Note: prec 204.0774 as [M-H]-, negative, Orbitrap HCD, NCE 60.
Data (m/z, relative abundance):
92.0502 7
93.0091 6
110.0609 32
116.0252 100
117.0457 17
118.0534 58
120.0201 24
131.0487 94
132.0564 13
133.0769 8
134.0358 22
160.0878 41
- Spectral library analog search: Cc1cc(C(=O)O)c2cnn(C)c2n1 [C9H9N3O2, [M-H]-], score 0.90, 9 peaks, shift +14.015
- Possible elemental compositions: C5H12ClN7 (+2.0 ppm), C10H11N3O2 (-2.2 ppm), C5H11F4N3O (+4.2 ppm)
- Elemental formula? C10H11N3O2
- 2D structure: CCn1ncc2c(C(=O)O)cc(C)nc21
